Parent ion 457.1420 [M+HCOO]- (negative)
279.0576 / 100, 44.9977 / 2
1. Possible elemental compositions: C26H16N6 (+0.4 ppm), C22H21FN2O5 (+0.8 ppm), C19H25ClF4O3 (+2.3 ppm), C17H27ClF6S (+2.9 ppm), C15H19ClF2N10 (-3.1 ppm); 89 CHNOPSFCl formulas within 5 ppm
2. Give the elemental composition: C22H21FN2O5
3. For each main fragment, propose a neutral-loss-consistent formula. 279.0576 C16H8FN2O2-
4. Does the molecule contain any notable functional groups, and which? ester, amide, methoxy, benzene ring, pyridine, aryl fluoride
5. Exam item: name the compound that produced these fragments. ETHYL 2-{[2-(4-FLUOROPHENYL)-6-(2-METHOXYACETAMIDO)QUINOLIN-4-YL]OXY}ACETATE
6. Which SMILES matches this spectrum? CCOC(=O)COc1cc(-c2ccc(F)cc2)nc2ccc(NC(=O)COC)cc12
7. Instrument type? Orbitrap ID-X
8. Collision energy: NCE 60
